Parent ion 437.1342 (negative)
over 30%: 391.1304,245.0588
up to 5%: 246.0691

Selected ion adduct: [M+HCOO]-
Formula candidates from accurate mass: C17H29ClN2O2S2 (+0.3 ppm), C12H26F2N4O4S2 (-0.9 ppm), C17H23F3N2O3S (-5.5 ppm), C21H25ClO5 (-7.8 ppm); 148 CHNOPSFCl formulas within 10 ppm
What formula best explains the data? C17H23F3N2O3S
Identify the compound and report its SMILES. O=S(=O)(CCc1ccc2c(c1)CCO2)NC1CCN(CC(F)(F)F)CC1
Which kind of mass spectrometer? Bruker timsTOF Pro 2
CE: 20 eV
